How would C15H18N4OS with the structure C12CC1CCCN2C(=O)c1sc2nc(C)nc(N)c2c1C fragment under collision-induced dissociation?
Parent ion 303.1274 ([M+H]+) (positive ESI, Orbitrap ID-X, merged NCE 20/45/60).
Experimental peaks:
(42.0338 6) <C2H4N+>
(110.0056 5)
(137.0165 70)
(165.0090 3)
(165.0114 8)
(178.0432 47) <C8H8N3S+>
(206.0383 100) <C9H8N3OS+>
(303.1276 89) <C15H19N4OS+>
